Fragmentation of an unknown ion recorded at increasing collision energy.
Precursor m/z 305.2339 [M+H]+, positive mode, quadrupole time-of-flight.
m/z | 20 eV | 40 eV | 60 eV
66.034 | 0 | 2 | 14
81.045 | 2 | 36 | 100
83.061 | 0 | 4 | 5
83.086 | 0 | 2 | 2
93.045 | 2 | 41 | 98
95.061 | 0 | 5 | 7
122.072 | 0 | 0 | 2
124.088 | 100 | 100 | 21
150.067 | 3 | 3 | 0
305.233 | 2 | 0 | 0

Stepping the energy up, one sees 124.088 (C6H10N3+) lose its lead to 81.045 (C4H5N2+).
What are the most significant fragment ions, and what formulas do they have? 124.088 C6H10N3+, 93.045 C5H5N2+, 81.045 C4H5N2+
Anyone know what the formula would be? C17H28N4O
SMILES: CC(C)CC1(CNC(=O)N(C)Cc2cnccn2)CCCC1
